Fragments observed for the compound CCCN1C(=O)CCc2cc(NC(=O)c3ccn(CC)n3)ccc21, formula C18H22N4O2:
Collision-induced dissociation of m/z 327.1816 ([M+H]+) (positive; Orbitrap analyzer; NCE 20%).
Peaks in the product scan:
[123.055, 19%]; [141.065, 17%]; [285.135, 3%]; [327.181, 100%]
